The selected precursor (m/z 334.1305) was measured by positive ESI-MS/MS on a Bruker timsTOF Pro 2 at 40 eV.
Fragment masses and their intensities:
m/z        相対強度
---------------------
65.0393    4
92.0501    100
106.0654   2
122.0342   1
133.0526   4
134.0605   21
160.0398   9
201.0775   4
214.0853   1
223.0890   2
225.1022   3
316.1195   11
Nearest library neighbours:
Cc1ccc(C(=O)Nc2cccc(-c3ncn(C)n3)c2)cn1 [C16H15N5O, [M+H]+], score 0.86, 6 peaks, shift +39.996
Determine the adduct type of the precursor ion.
[M+H]+
State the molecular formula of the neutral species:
C18H15N5O2
What's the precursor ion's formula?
C18H16N5O2+
Proposed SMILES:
Cc1ccc2oc(C(=O)Nc3ccn(Cc4cccnc4)n3)cc2n1
